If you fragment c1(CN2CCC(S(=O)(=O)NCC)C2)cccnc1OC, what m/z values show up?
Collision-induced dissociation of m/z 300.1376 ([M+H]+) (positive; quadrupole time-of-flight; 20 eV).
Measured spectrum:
- tall, above 30% of base peak: 122.0605 [C7H8NO+]	300.1380 [C13H22N3O3S+]
- medium, 5-30%: 92.0500 [C6H6N+]
- short, below 5%: 191.1183 [C11H15N2O+]	94.0657 [C6H8N+]	124.0760 [C7H10NO+]
